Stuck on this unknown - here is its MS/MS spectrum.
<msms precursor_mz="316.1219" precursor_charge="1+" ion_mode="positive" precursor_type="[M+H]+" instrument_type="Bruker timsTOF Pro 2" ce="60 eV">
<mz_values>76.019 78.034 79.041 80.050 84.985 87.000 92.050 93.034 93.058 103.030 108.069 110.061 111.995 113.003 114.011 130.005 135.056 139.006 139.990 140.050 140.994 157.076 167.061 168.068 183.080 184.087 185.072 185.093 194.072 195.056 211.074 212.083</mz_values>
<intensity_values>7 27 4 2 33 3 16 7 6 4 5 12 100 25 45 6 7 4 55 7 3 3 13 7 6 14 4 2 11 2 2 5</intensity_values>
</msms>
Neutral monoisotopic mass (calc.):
315.1138
Major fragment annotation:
194.072 C12H8N3+, 184.087 C11H10N3+, 167.061 C11H7N2+, 139.990 C6H3ClNO+, 114.011 C5H5ClN+, 111.995 C5H3ClN+, 92.050 C6H6N+, 78.034 C5H4N+
Molecular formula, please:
C17H18ClN3O
Which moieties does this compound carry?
amide; aniline nitrogen; benzene ring; pyridine; aryl chloride
Can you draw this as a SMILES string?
O=C(Nc1cccc(NC2CCCC2)c1)c1ccncc1Cl
